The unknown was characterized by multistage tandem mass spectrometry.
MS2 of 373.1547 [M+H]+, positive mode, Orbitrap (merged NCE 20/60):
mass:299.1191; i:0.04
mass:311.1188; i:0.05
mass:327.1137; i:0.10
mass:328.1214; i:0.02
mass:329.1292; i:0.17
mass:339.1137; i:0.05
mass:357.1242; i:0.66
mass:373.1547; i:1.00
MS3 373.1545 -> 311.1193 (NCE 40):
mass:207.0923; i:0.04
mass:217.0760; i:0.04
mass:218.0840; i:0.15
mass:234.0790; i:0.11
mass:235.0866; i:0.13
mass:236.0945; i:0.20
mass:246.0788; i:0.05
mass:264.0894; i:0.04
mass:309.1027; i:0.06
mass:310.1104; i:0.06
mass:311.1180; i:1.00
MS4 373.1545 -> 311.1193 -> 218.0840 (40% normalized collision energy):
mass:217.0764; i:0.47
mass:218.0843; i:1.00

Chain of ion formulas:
C23H21N2O3+ -(C2H6O2)-> C21H15N2O+ -(C6H5O)-> C15H10N2+
FORMULA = C23H20N2O3
SMILES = COc1cc2nccc(Nc3cccc(Oc4ccccc4)c3)c2cc1OC
